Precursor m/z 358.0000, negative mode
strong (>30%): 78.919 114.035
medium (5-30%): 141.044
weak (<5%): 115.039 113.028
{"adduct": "[M-H]-", "formula": "C16H11BrFN3O", "smiles": "O=C(Nc1ccccc1Br)c1ccc(-n2cccn2)c(F)c1", "instrument": "Bruker timsTOF Pro 2", "collision_energy": "60 eV", "ccs": "172.6"}
